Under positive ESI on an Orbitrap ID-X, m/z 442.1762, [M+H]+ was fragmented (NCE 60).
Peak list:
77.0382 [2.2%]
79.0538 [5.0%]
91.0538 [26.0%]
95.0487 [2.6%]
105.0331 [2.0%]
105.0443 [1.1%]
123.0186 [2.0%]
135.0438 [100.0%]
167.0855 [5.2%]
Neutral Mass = 441.1689
Candidate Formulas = C16H27ClF3N7S (0.0 ppm), C26H23N3O4 (+0.2 ppm), C23H24FN3O5 (-2.4 ppm), C21H32ClN3OS2 (+3.2 ppm); 94 CHNOPSFCl formulas within 5 ppm
Formula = C26H23N3O4
Fragments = 135.0438 C8H7O2+; 91.0538 C7H7+; 79.0538 C6H7+
Smiles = O=C(NCc1ccc2c(c1)OCO2)c1cn(Cc2ccccc2)nc1OCc1ccccc1
